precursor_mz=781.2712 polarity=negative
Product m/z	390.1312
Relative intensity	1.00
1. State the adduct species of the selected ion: [2M-H]-
2. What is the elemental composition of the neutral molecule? C19H17N7O3
3. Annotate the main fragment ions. 390.1312 C19H16N7O3-
4. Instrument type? Bruker timsTOF Pro 2
5. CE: 20 eV
6. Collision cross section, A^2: 271.5
